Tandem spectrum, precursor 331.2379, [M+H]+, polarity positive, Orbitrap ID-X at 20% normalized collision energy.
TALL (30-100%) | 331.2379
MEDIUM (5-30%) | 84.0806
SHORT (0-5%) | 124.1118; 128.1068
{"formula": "C20H30N2O2", "fragments": "124.1118 C8H14N+; 84.0806 C5H10N+", "smiles": "COC1CCN(C2CCN(C(=O)Cc3cccc(C)c3)CC2)CC1"}
